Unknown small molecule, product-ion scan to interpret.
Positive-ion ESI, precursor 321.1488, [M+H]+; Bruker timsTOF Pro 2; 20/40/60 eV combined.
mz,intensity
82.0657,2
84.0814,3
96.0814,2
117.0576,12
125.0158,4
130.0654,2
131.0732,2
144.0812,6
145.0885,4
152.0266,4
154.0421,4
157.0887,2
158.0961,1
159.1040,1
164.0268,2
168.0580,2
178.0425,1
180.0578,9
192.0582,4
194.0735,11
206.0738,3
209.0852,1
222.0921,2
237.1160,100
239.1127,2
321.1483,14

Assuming [M+H]+, subtracting the adduct gives 321.1488 - 1.0073 = 320.1415 Da for the neutral.
Elemental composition C16H21ClN4O (+3.5 ppm, RDBE 8), picked from 45 formulas within 10 ppm.
Key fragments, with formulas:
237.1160 C13H18ClN2+, loss of C3H4N2O
194.0735 C11H13ClN+, loss of C5H9N3O
180.0578 C10H11ClN+, loss of C6H11N3O
144.0812 C10H10N+, loss of C6H12ClN3O
117.0576 C8H7N+, loss of C8H15ClN3O
Portions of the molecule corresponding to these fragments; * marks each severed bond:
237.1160 *CN1CCCN(c2cccc(Cl)c2C)CC1
Structure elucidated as Cc1nnc(CN2CCCN(c3cccc(Cl)c3C)CC2)o1; its formula is C16H21ClN4O.
